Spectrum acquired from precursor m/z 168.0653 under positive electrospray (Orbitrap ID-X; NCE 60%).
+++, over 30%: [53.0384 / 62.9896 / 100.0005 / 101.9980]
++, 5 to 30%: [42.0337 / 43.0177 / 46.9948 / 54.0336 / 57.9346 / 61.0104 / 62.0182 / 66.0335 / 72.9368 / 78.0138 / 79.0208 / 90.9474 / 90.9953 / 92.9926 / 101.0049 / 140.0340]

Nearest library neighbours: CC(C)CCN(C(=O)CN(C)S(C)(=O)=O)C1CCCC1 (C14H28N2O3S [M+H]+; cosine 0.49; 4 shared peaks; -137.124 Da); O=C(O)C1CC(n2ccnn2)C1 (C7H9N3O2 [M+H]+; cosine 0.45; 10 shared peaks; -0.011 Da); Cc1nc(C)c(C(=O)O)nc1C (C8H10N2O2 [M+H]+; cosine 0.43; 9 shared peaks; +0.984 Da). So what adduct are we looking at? [M+H]+. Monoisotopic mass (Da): 167.0582. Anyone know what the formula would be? C8H9NO3.
